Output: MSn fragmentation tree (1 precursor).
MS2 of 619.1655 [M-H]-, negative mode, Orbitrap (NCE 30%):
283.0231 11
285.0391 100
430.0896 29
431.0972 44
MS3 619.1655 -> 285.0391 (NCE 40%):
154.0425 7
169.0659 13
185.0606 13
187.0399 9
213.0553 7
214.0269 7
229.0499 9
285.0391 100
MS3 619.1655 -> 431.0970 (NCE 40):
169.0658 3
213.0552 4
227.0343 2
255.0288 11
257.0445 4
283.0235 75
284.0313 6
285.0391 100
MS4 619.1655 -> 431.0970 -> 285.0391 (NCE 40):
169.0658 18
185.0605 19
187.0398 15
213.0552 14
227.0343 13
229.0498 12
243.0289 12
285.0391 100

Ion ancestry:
C29H31O15- -(C14H22O9)-> C15H9O6-
C29H31O15- -(C8H12O5)-> C21H19O10- -(C6H10O4)-> C15H9O6-
1. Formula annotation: C29H32O15
2. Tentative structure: CC(=O)OC1C(C)OC(Oc2c(-c3ccc(O)cc3)oc3cc(OC4OC(C)C(O)C(O)C4O)cc(O)c3c2=O)C(O)C1O
3. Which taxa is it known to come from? Epimedium sutchuenense, Dryopteris crassirhizoma
